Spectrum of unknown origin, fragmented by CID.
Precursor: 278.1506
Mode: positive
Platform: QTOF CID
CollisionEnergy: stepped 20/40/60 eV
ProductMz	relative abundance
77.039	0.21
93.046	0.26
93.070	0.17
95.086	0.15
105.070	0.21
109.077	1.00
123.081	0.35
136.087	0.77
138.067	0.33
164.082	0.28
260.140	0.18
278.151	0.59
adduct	[M+H]+
formula	C14H19N3O3
smiles	Cc1cc(C(=O)NC2CC(O)C23CCOCC3)ncn1
